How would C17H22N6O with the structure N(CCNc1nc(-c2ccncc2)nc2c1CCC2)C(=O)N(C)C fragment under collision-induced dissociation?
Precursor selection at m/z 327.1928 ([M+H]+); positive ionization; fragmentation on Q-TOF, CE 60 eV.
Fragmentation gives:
strong (>30%): 196.0875 225.1141
medium (5-30%): 72.0446 109.0766 115.0875 211.0988 213.1139 239.1310 282.1366
weak (<5%): 80.0501 92.0502 107.0599 176.0786 178.0981 213.1227 237.1135
CCS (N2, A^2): 184.8
